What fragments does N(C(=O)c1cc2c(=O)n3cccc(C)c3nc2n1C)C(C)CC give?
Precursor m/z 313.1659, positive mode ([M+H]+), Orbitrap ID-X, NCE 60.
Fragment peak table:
57.070	13
110.060	45
143.061	54
145.076	23
155.061	11
169.076	18
171.079	15
184.087	12
186.103	100
199.074	33
212.082	18
213.090	18
214.098	85
226.062	10
242.080	16
257.104	29
